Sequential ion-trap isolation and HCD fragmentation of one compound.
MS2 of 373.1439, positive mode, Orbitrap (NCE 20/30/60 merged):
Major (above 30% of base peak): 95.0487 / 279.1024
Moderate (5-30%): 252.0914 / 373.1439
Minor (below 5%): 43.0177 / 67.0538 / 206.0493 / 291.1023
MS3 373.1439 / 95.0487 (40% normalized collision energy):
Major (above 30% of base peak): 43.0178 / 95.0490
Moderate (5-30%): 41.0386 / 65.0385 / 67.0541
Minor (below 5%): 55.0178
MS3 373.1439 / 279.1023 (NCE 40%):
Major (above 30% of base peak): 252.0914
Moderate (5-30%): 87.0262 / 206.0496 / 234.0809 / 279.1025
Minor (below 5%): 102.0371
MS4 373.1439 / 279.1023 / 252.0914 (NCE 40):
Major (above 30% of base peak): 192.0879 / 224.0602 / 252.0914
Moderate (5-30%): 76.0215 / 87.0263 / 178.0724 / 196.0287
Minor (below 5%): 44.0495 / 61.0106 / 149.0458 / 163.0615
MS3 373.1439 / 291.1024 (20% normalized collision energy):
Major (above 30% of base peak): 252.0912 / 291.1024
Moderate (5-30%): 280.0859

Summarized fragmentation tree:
C17H21N6O2S+, minus C11H14N6OS gives C6H7O+
C17H21N6O2S+, minus C6H6O gives C11H15N6OS+, minus CHN gives C10H14N5OS+
C17H21N6O2S+, minus C5H6O gives C12H15N6OS+
Adduct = [M+H]+
Formula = C17H20N6O2S
Smiles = O=C(NCc1ccc(C)o1)c1nc(N2CCSCC2)c2cnn(C)c2n1
Name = 1-METHYL-N-[(5-METHYLFURAN-2-YL)METHYL]-4-(THIOMORPHOLIN-4-YL)-1H-PYRAZOLO[3,4-D]PYRIMIDINE-6-CARBOXAMIDE
